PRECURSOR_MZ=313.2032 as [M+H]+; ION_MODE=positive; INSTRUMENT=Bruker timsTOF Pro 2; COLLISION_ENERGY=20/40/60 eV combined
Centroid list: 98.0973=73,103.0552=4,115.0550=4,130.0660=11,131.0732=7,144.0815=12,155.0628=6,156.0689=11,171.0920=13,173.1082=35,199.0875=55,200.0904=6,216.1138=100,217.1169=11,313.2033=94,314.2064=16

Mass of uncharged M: 312.1950. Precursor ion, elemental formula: C18H25N4O+. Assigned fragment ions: 216.1138 C12H14N3O+, 199.0875 C12H11N2O+, 98.0973 C6H12N+. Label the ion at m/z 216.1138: C12H14N3O+. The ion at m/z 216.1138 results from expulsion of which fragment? C6H11N. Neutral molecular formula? C18H24N4O. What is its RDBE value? 9. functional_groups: amide, secondary amine, benzene ring, piperidine, pyrazole. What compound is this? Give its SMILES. Cc1ccc(C(=O)NC2(C)CCNCC2)cc1-c1cnn(C)c1.
